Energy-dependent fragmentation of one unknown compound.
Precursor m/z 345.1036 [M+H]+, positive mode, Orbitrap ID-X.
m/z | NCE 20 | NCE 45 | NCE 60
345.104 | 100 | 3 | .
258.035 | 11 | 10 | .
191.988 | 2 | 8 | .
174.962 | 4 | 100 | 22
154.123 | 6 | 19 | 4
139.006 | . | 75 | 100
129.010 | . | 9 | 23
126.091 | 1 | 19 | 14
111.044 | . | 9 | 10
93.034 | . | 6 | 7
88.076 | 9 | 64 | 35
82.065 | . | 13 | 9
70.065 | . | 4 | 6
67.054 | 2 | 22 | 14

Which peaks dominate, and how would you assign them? 258.035 C11H13ClNO2S+; 174.962 C6H4ClO2S+; 154.123 C9H16NO+; 126.091 C7H12NO+; 88.076 C4H10NO+; 82.065 C5H8N+; 67.054 C5H7+. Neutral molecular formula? C15H21ClN2O3S. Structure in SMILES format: O=S(=O)(NCC1(N2CCOCC2)CCC1)c1ccccc1Cl.
